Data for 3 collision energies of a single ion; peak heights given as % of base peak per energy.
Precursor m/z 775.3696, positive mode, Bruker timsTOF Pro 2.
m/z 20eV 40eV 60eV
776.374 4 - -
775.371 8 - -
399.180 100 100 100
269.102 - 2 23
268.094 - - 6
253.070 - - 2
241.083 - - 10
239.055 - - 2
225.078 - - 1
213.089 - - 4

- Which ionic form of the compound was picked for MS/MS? [2M+Na]+
- Major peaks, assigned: 399.180 C22H24N4NaO2+, 269.102 C12H14N4NaO2+
- MolecularFormula: C22H24N4O2
- Which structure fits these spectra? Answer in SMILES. Cc1oc(-c2cnn(C)c2)nc1C(=O)N(C1CC1)C1CCCc2ccccc21
